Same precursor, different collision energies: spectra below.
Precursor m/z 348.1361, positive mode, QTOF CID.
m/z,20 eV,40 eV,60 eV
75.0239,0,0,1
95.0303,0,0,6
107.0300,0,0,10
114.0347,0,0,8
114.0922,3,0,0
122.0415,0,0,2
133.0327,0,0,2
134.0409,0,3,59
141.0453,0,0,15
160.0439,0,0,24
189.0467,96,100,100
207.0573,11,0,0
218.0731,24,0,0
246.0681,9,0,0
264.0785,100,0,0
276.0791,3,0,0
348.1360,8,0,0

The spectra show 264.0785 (C12H11FN3O3+) as the strongest signal at low energy, with 189.0467 (C10H6FN2O+) taking its place at high energy.
Question: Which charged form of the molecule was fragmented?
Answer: [M+H]+
Question: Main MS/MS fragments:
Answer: 264.0785 C12H11FN3O3+, 218.0731 C11H9FN3O+, 189.0467 C10H6FN2O+, 160.0439 C9H5FN2+
Question: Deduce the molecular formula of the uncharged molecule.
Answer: C17H18FN3O4
Question: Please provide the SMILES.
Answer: O=C(O)CN(C(=O)c1ccn(-c2ccccc2F)n1)C1CCOCC1
